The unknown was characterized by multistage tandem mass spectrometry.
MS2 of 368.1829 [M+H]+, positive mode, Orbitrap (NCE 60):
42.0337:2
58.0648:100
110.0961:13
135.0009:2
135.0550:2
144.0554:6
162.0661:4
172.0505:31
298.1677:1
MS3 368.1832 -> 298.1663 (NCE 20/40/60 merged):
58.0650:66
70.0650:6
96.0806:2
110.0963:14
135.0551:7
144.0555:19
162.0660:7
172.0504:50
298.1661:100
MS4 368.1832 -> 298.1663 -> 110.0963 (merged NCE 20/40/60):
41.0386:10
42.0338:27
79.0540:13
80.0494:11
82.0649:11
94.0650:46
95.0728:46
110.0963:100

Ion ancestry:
C18H22N7O2+ -(C2H2N2O)-> C16H20N5O+ -(C9H8N4O)-> C7H12N+
- What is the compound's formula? C18H21N7O2
- In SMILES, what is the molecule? O=C(NCC1CCCN(Cc2ncon2)C1)c1cccc(-n2cncn2)c1
